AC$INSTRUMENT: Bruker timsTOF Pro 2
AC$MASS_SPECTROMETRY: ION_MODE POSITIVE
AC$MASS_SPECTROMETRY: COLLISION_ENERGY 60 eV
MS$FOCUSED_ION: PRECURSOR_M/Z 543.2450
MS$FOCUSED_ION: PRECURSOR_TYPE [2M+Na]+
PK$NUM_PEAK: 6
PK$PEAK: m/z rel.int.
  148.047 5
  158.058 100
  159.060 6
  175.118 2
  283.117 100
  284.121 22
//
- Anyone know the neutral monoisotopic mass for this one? 260.1273
- Identify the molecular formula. C13H16N4O2
- What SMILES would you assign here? Cc1cc(C)c(CNC(=O)Cn2cccn2)c(=O)[nH]1
